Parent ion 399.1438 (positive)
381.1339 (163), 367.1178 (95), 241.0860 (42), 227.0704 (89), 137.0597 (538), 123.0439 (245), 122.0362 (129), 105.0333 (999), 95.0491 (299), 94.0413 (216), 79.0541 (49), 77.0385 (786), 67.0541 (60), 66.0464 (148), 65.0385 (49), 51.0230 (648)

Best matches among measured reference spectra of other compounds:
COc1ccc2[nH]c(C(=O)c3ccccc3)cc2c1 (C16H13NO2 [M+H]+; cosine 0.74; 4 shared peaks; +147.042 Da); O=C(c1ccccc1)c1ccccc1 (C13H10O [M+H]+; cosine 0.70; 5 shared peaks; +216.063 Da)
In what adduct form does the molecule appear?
[M+H]+
Possible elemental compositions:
C22H22O7 (-0.1 ppm), C23H21ClF2N2 (+1.0 ppm), C11H18F4N10S (-1.9 ppm); 78 CHNOPSFCl formulas within 5 ppm
Chemical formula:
C22H22O7
What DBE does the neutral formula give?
12
Which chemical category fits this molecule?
Benzene and substituted derivatives / Benzoic acids and derivatives
Structure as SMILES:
C1=C(COC(=O)c2ccccc2)C(O)C(OC(=O)c2ccccc2)C(O)C1OC
MS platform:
Orbitrap ID-X, MSn scans merged into one pseudo-MS2
Collision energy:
NCE 15/20/40/60 merged
